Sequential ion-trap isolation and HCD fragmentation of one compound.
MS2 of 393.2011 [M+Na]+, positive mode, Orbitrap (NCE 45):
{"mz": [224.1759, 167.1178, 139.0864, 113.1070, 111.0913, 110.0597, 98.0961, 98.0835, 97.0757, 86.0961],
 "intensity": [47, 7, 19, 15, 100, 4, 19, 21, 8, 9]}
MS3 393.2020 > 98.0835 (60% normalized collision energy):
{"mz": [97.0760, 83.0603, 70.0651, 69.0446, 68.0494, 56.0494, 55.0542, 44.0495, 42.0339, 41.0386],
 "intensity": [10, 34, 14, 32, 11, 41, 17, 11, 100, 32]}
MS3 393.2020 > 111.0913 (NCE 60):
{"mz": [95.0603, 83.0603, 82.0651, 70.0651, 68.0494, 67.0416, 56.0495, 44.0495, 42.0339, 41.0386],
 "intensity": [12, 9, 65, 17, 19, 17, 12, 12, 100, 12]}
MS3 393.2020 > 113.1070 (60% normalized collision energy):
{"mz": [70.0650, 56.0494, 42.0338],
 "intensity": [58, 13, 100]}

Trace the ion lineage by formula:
C19H26N6NaO2+ -(C14H16N4NaO2)-> C5H10N2+
C19H26N6NaO2+ -(C13H15N4NaO2)-> C6H11N2+
C19H26N6NaO2+ -(C13H13N4NaO2)-> C6H13N2+
- Give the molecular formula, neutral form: C19H26N6O2
- Candidate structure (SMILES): O=C(CN1CCN(Cc2nc(-c3ccccn3)no2)CC1)N1CCCCC1
